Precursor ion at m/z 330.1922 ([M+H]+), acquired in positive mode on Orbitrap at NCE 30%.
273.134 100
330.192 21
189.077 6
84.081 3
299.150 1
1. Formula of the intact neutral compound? C17H23N5O2
2. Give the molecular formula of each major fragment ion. 273.134 C14H17N4O2+; 189.077 C9H9N4O+
3. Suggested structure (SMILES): CN1CCN(c2ncc3c(=O)n(CC4CCCO4)ccc3n2)CC1
4. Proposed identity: 2-(4-methylpiperazin-1-yl)-6-(tetrahydrofuran-2-ylmethyl)pyrido[4,3-d]pyrimidin-5(6H)-one
